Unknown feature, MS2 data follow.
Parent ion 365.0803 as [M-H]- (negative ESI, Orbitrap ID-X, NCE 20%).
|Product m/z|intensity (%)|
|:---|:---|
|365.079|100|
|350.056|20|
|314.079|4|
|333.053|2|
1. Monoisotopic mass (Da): 366.0884
2. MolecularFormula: C19H15ClN4O2
3. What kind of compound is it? Indoles and derivatives / Pyridoindoles
4. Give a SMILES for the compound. COc1c(Cl)cc2c([nH]c3cnccc32)c1NC(=O)c1cccnc1C
